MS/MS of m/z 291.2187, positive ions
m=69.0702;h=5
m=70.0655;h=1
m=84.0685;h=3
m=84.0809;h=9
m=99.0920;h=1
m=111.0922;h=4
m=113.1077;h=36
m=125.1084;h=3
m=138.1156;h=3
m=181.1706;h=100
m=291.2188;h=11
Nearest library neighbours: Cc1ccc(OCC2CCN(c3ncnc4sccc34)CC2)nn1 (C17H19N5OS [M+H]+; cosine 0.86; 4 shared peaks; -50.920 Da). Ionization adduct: [M+H]+. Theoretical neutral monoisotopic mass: 290.2107. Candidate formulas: C13H27FN4O2 (-1.3 ppm), C16H26N4O (+2.6 ppm), C9H23FN10 (+7.9 ppm); 8 CHNOPSFCl formulas within 10 ppm. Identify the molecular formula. C16H26N4O. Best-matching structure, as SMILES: C1CN(CC=C(C)C)CCN1C(C)c1nc(C2CC2)no1. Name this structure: 1-[1-(3-cyclopropyl-1,2,4-oxadiazol-5-yl)ethyl]-4-(3-methylbut-2-en-1-yl)piperazine. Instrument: Bruker timsTOF Pro 2. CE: stepped 20/40/60 eV. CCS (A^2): 175.1.
